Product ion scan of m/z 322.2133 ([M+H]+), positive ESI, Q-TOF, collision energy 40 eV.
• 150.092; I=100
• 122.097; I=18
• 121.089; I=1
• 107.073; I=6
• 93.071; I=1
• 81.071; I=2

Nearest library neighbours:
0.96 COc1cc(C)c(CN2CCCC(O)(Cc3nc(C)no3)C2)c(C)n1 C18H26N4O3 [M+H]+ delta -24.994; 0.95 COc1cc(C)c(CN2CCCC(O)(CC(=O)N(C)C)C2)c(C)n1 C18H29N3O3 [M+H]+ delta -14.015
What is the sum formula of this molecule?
C17H27N3O3
Ring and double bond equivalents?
6
Functional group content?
amide; alcohol; methoxy; tertiary amine; pyridine; piperidine
Proposed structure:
CNC(=O)CC1(O)CCCN(Cc2c(C)cc(OC)nc2C)C1
